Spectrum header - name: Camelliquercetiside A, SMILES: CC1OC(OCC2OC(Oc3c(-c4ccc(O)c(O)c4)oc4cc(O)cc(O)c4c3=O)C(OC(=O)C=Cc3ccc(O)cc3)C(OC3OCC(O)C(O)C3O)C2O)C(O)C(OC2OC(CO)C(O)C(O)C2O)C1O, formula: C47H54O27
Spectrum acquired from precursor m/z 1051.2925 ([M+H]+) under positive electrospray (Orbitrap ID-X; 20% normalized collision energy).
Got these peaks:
over 30%: 309.097 [C15H17O7+],147.044 [C9H7O2+],303.051 [C15H11O7+] | 5 to 30%: 145.049 [C6H9O4+],85.028 [C4H5O2+],291.087 [C15H15O6+],279.087,129.054 [C6H9O3+]
